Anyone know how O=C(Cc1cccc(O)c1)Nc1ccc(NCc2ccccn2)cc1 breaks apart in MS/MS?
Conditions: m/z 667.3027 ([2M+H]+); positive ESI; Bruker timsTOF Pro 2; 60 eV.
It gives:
108.069 82 C6H8N2+
200.117 22 C12H14N3+
225.106 6
242.108 100
334.157 40 C20H20N3O2+
